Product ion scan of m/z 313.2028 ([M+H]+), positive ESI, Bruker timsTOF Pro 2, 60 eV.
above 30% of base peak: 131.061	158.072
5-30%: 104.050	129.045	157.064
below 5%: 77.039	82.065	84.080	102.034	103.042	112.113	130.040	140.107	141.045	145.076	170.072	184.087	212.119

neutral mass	312.1950
fragments	158.072 C9H8N3+, 140.107 C8H14NO+, 131.061 C8H7N2+, 129.045 C8H5N2+
diagnostic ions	77.039 = phenyl
formula	C18H24N4O
smiles	c1ccc2c(N3CCC(N4CCOC(C)C4)CC3)ncnc2c1
